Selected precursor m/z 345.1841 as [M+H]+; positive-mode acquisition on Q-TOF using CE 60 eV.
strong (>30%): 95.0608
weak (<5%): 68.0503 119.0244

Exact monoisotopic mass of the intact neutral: 344.1761. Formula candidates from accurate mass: C16H28N2O4S (-0.4 ppm), C17H21FN6O (+2.1 ppm), C9H28N8O2S2 (-2.4 ppm), C9H25FN8O3S (+4.0 ppm); 51 CHNOPSFCl formulas within 10 ppm. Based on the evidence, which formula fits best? C17H21FN6O. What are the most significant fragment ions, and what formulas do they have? 119.0244 C6H3N2O+; 95.0608 C5H7N2+. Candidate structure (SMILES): C1(CN(C)C(=O)c2c[nH]c(C#N)c2)CC(F)CN1Cc1ccnn1C.
